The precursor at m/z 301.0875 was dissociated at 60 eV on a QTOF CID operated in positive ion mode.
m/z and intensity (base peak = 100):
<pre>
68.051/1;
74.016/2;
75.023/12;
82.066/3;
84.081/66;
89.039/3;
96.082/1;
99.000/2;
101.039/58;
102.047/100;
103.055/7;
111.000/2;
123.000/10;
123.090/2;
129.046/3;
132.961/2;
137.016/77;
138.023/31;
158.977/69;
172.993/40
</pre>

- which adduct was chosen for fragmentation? [M+H]+
- How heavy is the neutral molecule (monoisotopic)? 300.0796
- Molecular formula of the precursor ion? C14H19Cl2N2O+
- What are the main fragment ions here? 172.993 C8H7Cl2+; 158.977 C7H5Cl2+; 138.023 C8H7Cl+; 137.016 C8H6Cl+; 102.047 C8H6+; 101.039 C8H5+; 84.081 C5H10N+; 75.023 C6H3+
- What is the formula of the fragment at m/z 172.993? C8H7Cl2+
- Lost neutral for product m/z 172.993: C6H12N2O
- What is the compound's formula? C14H18Cl2N2O
- Rings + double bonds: 6
- Key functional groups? amide, primary amine, benzene ring, pyrrolidine, aryl chloride
- Predicted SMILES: NCC1CCCN1C(=O)CCc1cccc(Cl)c1Cl
